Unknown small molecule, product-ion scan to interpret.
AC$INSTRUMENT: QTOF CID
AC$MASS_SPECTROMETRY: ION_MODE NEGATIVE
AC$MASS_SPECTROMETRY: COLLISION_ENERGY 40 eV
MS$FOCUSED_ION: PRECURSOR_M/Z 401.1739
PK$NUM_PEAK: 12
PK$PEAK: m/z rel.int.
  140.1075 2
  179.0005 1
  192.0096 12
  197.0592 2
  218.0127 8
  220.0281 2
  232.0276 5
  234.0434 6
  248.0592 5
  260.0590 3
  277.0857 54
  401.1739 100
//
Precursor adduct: [M-H]-. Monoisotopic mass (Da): 402.1823. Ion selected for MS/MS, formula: C21H26ClN4O2-. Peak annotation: 277.0857 C13H14ClN4O-; 260.0590 C13H11ClN3O-; 248.0592 C12H11ClN3O-; 234.0434 C11H9ClN3O-; 232.0276 C11H7ClN3O-; 218.0127 C10H5ClN3O-. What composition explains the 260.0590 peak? C13H11ClN3O-. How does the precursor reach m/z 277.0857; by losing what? C8H12O. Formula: C21H27ClN4O2. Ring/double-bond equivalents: 10. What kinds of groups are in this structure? amide; tertiary amine; benzene ring; piperazine; pyrimidine; aryl chloride. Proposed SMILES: c1c(Cl)ccc2nc(CN3CCN(C(=O)CCC4CCCC4)CC3)[nH]c(=O)c12.
